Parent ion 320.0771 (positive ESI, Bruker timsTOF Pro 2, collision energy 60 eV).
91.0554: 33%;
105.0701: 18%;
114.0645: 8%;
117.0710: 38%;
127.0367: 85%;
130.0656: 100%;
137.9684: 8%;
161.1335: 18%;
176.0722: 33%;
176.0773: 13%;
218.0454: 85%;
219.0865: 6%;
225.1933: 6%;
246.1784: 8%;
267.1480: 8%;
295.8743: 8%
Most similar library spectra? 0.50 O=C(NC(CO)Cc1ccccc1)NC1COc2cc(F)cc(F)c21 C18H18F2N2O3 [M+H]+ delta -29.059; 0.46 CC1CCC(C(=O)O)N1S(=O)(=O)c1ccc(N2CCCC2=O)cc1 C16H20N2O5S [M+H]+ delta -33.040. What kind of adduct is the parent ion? [M+H]+. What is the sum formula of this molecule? C13H15F2NO4S. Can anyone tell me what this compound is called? rac-(1R,3S)-3-(2,3-difluoro-4-methylbenzenesulfonamido)cyclopentane-1-carboxylic acid. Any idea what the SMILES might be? Cc1ccc(S(=O)(=O)NC2CCC(C(=O)O)C2)c(F)c1F.
